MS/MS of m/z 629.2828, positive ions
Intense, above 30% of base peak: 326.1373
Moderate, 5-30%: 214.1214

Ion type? [2M+Na]+
What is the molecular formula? C17H21NO4
Annotate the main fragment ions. 326.1373 C17H21NNaO4+, 214.1214 C12H17NNaO+
Count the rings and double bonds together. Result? 8
Propose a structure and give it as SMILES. COc1ccccc1CC1CCCN1C(=O)C1CC1C(=O)O
Instrument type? Bruker timsTOF Pro 2
CE: stepped 20/40/60 eV
CCS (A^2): 246.3
